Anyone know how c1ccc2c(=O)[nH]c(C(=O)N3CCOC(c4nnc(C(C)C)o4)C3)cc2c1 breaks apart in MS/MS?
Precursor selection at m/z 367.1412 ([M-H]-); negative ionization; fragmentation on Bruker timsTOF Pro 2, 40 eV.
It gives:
strong (>30%): 144.046
medium (5-30%): 209.072 213.067 198.044 237.067 111.056 143.038
weak (<5%): 153.067 188.035
Ion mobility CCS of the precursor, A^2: 185.8
